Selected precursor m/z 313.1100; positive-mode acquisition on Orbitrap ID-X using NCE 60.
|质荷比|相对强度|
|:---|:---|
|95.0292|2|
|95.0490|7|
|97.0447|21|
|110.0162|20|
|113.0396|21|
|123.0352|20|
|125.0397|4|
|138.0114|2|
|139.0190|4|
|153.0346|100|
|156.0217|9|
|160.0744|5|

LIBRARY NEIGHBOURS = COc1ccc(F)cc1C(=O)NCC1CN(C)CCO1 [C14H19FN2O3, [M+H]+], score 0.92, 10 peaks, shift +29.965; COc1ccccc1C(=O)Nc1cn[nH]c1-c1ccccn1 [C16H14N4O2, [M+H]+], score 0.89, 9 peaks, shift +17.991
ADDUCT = [M+H]+
NEUTRAL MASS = 312.1023
FORMULA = C16H13FN4O2
FRAGMENTS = 160.0744 C8H8N4+; 153.0346 C8H6FO2+; 113.0396 C6H6FO+; 110.0162 C6H3FO+; 97.0447 C6H6F+
SMILES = N(C(=O)c1cc(F)ccc1OC)c1cccc(-c2ncn[nH]2)c1
